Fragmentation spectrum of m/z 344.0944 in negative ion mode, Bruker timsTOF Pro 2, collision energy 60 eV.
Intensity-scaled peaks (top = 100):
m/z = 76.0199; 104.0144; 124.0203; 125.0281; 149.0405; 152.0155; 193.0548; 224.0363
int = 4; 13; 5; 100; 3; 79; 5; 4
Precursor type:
[M-H]-
Formula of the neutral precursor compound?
C18H16FNO5
What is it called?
1-{[3-fluoro-4-(2-methoxyphenoxy)phenyl]carbamoyl}cyclopropane-1-carboxylic acid
Assigned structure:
COc1ccccc1Oc1ccc(NC(=O)C2(C(=O)O)CC2)cc1F
